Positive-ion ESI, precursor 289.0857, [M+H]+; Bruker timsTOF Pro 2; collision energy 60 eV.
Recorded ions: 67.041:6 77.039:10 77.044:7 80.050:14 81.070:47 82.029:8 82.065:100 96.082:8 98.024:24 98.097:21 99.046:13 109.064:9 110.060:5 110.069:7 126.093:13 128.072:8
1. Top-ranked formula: C11H16N2O5S
2. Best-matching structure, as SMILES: CC1CCC(C(=O)O)CN1S(=O)(=O)Cc1ccon1
